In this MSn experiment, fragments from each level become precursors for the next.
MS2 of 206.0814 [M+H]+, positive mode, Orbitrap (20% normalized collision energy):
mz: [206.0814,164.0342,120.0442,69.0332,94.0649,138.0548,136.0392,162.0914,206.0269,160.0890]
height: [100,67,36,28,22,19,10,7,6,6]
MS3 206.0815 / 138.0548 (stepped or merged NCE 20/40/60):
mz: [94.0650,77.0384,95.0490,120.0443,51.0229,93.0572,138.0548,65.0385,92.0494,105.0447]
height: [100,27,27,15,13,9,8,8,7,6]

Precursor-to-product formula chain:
C11H12NO3+, minus C4H4O gives C7H8NO2+
Formula: C11H11NO3
Smiles: O=C(O)c1ccc(NC(=O)C2CC2)cc1
